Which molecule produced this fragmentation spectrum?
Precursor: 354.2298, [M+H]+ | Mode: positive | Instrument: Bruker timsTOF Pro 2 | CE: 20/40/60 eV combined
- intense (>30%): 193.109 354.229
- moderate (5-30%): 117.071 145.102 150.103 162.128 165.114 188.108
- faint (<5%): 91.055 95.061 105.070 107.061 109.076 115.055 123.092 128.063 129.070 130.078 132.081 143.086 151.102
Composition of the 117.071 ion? C9H9+. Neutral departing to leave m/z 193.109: C11H15N. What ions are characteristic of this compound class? 91.055 = benzyl/tropylium. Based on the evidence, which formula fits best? C20H27N5O. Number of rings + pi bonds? 10. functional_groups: aniline nitrogen, urea, benzene ring, pyrimidine. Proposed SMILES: N(C)(C)c1nc(C)cc(CNC(=O)N2CCc3ccccc3C2CC)n1.
